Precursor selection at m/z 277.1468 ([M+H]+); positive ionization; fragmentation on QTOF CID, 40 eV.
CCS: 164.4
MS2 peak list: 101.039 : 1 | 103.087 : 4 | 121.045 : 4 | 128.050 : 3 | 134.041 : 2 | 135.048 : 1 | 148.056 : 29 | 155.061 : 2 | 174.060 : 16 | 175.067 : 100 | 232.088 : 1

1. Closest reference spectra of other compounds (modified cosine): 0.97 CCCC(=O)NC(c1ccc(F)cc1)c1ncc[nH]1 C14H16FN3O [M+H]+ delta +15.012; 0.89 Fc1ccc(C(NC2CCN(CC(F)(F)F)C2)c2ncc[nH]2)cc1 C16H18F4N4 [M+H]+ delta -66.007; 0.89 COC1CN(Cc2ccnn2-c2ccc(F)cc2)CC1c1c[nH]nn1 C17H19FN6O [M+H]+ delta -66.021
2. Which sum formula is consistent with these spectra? C14H17FN4O
3. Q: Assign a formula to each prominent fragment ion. 175.067 C10H8FN2+; 174.060 C10H7FN2+; 148.056 C9H7FN+; 103.087 C4H11N2O+
4. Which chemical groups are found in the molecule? amide; tertiary amine; benzene ring; imidazole; aryl fluoride
5. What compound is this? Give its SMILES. CN(C)CC(=O)NC(c1ccc(F)cc1)c1ncc[nH]1
